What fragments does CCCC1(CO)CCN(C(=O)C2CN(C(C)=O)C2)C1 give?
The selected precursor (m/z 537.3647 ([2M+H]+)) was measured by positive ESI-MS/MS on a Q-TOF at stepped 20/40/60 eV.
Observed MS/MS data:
m/z 269.1870 intensité 100 C14H25N2O3+
m/z 156.1393 intensité 32 C9H18NO+
m/z 228.1606 intensité 18
m/z 198.1496 intensité 14 C11H20NO2+
m/z 126.1284 intensité 3 C8H16N+
Ion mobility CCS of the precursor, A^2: 221.9
